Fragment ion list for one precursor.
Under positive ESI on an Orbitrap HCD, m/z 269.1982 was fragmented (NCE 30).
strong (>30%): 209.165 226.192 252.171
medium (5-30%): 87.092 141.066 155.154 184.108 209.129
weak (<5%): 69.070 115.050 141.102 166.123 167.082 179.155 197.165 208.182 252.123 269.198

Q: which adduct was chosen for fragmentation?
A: [M+H]+
Q: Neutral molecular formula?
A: C13H24N4O2
Q: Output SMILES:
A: NC(=O)NCCC(=O)N1CCN(C2CCCC2)CC1
